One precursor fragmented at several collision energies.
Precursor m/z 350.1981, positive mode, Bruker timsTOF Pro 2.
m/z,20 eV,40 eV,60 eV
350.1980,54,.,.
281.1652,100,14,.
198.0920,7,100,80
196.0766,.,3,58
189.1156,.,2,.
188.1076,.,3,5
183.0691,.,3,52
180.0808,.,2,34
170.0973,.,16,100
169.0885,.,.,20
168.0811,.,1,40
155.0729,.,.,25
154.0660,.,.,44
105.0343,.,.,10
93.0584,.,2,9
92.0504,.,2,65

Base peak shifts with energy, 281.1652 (C18H21N2O+) first, then 170.0973 (C12H12N+) at the top of the ramp.
1. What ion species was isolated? [M+H]+
2. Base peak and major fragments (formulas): 281.1652 C18H21N2O+, 198.0920 C13H12NO+, 196.0766 C13H10NO+, 180.0808 C13H10N+, 170.0973 C12H12N+, 169.0885 C12H11N+, 168.0811 C12H10N+, 155.0729 C11H9N+
3. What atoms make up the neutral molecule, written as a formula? C20H23N5O
4. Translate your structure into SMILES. c1ccc(COc2cccc(CN3CCCC(n4cncn4)C3)c2)nc1
